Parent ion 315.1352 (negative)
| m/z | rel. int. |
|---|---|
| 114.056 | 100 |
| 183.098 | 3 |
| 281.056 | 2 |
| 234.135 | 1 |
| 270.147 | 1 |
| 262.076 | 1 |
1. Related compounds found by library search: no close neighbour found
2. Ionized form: [M-H]-
3. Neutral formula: C17H20N2O4
4. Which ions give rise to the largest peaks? 114.056 C5H8NO2-
5. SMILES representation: Cc1ccc(N2CCC(C(=O)N3CCC(C(=O)O)C3)C2=O)cc1
6. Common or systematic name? 1-[1-(4-methylphenyl)-2-oxopyrrolidine-3-carbonyl]pyrrolidine-3-carboxylic acid
7. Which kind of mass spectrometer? Bruker timsTOF Pro 2
8. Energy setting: 60 eV
9. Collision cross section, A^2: 194.2
